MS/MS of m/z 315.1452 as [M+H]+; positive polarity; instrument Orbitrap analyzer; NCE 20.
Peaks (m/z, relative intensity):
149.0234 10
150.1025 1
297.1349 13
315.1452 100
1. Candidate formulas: C16H18N4O3 (+0.1 ppm), C12H22F3N2O2P (+2.6 ppm), C11H27ClN4S2 (+4.3 ppm); 19 CHNOPSFCl formulas within 5 ppm
2. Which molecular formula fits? C16H18N4O3
3. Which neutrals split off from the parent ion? H2O (water) to 297.1349
4. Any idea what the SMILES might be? N(C)(C)c1cc(C)nc(CNC(=O)c2ccc3c(c2)OCO3)n1
